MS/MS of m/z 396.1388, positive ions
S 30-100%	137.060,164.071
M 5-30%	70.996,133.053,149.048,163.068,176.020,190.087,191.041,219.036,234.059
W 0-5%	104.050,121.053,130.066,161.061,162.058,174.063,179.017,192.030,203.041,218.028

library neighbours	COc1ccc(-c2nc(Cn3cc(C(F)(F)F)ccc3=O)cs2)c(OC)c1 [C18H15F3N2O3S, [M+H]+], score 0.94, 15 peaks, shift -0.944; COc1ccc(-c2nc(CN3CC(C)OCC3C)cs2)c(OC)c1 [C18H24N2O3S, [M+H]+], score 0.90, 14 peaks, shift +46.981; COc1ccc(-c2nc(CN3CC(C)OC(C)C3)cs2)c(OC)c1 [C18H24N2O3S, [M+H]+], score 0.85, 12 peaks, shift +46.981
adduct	[M+H]+
formula	C21H21N3O3S
fragments	234.059 C12H12NO2S+; 137.060 C8H9O2+; 133.053 C8H7NO+
rdbe	13
smiles	C(N)(=O)C1Cc2ccccc2N1Cc1csc(-c2ccc(OC)cc2OC)n1
instrument	Bruker timsTOF Pro 2
collision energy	60 eV
ccs	193.0
